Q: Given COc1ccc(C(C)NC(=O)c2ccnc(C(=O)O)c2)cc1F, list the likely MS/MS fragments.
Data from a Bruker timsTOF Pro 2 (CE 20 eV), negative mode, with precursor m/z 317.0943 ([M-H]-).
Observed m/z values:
Small peaks (below 5%): 121.0440 | Mid-size peaks (5-30%): 317.0953, 223.0882 | Big peaks (above 30% of base peak): 273.1053, 243.0939
Collision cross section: 187.4
